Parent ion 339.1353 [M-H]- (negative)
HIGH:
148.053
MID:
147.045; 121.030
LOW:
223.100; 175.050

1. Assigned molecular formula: C19H20N2O4
2. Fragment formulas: 223.100 C15H13NO-; 148.053 C9H8O2-; 147.045 C9H7O2-; 121.030 C7H5O2-
3. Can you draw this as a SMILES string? C=CCc1ccc(OCC(=O)Nc2cccc(C(N)=O)c2)c(OC)c1
4. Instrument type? Bruker timsTOF Pro 2
5. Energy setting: 60 eV
6. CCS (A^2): 188.9
